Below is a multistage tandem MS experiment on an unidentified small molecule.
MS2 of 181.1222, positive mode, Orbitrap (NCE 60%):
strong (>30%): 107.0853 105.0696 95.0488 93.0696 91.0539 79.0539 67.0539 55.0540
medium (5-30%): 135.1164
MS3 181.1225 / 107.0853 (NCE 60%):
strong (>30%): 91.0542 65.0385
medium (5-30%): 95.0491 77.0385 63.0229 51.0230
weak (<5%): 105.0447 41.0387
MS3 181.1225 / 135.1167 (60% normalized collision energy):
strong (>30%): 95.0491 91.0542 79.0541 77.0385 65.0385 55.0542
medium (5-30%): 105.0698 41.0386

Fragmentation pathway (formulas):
C11H17O2+, minus C3H6O2 gives C8H11+
C11H17O2+, minus CH2O2 gives C10H15+
How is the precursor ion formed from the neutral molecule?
[M+H]+
Provide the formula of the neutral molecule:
C11H16O2
What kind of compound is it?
Organoheterocyclic compounds / Benzofurans
Proposed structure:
CC1(C)CCCC2(C)OC(=O)C=C12
Best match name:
Dihydroactinidiolide
Taxa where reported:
Nicotiana tabacum, Vitis vinifera, Centipeda minima, Actinidia polygama and others
